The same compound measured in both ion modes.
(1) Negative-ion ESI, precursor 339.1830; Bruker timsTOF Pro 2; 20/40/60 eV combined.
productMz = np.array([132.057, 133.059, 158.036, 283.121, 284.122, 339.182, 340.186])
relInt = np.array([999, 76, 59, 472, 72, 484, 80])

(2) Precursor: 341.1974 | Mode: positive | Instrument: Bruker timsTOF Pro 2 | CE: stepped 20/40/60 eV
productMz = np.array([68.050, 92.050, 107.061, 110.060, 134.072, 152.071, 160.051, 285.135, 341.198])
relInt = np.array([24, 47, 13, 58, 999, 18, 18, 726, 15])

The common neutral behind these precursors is 340.1903 from 339.1830 as [M-H]-, 340.1901 from 341.1974 as [M+H]+.
- Molecular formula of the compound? C19H24N4O2
- Annotated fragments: from the [M+H]+ precursor, 285.135 C15H17N4O2+; 134.072 C7H8N3+; 110.060 C6H8NO+; 92.050 C6H6N+
- Structure, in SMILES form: Cc1noc(C)c1CCC(=O)Nc1nc2ccccc2n1C(C)(C)C
